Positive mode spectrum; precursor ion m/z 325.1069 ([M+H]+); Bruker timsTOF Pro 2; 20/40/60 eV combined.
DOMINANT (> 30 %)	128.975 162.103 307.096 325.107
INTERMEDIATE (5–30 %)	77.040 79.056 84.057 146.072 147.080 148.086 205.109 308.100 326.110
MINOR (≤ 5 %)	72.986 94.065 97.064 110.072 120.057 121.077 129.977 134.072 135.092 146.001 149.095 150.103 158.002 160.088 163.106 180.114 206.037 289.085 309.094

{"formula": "C14H17ClN4O3", "smiles": "o1c(Cl)ccc1C(=O)NCC1CC(c2nncn2C)CC1O"}
